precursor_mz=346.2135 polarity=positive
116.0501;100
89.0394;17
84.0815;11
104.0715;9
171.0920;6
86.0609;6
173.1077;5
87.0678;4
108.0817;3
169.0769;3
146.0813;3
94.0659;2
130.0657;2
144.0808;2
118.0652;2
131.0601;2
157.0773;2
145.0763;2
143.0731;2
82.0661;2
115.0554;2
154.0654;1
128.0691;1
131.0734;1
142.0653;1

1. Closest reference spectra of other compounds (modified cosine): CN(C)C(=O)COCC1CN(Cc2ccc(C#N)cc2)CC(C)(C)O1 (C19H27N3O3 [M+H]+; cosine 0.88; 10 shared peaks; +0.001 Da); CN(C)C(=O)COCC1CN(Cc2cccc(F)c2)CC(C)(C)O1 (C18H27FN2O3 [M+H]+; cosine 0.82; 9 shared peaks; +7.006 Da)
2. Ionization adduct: [M+H]+
3. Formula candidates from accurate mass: C14H30F3N3OS (+0.2 ppm), C16H28FN3O4 (-0.5 ppm), C19H27N3O3 (+2.8 ppm), C13H29F2N3O5 (-3.8 ppm), C13H28N7O2P (+5.8 ppm); 27 CHNOPSFCl formulas within 10 ppm
4. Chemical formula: C19H27N3O3
5. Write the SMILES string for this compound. CN(C)C(=O)COCC1CN(Cc2ccccc2C#N)CC(C)(C)O1
6. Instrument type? Bruker timsTOF Pro 2
7. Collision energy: 60 eV
8. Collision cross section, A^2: 180.8
